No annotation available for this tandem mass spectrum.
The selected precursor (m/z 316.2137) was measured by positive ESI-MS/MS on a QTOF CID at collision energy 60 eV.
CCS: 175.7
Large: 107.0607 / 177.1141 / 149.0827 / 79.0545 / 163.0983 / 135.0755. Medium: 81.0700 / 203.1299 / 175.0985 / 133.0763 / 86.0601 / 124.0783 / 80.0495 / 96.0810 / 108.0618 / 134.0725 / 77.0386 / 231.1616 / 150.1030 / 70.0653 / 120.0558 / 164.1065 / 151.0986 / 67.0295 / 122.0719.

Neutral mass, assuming [M+H]+: 316.2137 - 1.0073 = 315.2064 Da.
Even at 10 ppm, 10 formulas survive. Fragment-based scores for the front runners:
C17H25N5O +1.6 ppm, 90%
C14H26FN5O2 -2.0 ppm, 58%
C15H30N3O2P -3.6 ppm, 85%
C16H29NO5 +5.9 ppm, 61%
C14H29N5OS -9.1 ppm, 53%
Fragment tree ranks C17H25N5O first (+1.6 ppm, RDBE 8).
Fragments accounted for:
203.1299 C11H15N4+, loss of C6H11NO
177.1141 C9H13N4+, loss of C8H13NO
175.0985 C9H11N4+, loss of C8H15NO
163.0983 C8H11N4+, loss of C9H15NO
149.0827 C7H9N4+, loss of C10H17NO
133.0763 C8H9N2+, loss of C9H17N3O
86.0601 C4H8NO+, loss of C13H18N4
81.0700 C6H9+, loss of C11H17N5O
79.0545 C6H7+, loss of C11H19N5O
Fragment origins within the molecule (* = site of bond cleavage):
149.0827 *N(*)c1cc(NC2CC2)ncn1
86.0601 *N1CCCC1=O
Annotated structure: 1-{1-[6-(cyclopropylamino)pyrimidin-4-yl]azepan-4-yl}pyrrolidin-2-one (C17H25N5O), O=C1CCCN1C1CCCN(c2cc(NC3CC3)ncn2)CC1
